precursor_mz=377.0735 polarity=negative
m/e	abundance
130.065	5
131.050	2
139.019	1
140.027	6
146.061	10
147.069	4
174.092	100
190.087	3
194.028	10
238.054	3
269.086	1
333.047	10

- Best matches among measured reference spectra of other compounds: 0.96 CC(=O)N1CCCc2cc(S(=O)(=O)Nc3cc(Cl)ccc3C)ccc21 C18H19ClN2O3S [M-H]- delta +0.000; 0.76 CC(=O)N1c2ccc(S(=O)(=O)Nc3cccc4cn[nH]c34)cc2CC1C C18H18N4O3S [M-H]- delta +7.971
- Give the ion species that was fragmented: [M-H]-
- Mass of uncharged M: 378.0805
- Provide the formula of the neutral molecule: C18H19ClN2O3S
- Determine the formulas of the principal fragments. 333.047 C16H14ClN2O2S-; 194.028 C9H8NO2S-; 174.092 C11H12NO-; 146.061 C9H8NO-; 140.027 C7H7ClN-
- Which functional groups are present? amide, aniline nitrogen, sulfonamide, benzene ring, aryl chloride
- Connectivity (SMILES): CC(=O)N1CCCc2cc(S(=O)(=O)Nc3cccc(Cl)c3C)ccc21
- Which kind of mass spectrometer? Bruker timsTOF Pro 2
- Which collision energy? 60 eV
- Collision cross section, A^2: 188.6
